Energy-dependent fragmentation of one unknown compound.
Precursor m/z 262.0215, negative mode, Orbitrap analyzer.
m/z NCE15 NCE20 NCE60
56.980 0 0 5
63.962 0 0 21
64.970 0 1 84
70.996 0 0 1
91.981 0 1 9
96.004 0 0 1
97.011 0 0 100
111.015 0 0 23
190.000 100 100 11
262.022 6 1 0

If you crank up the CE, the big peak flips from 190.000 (C6H8NO2S2-) to 97.011 (C5H5S-).
Adduct	[M-H]-
Formula	C9H13NO4S2
Smiles	Cc1ccc(S(=O)(=O)N(C)CCC(=O)O)s1
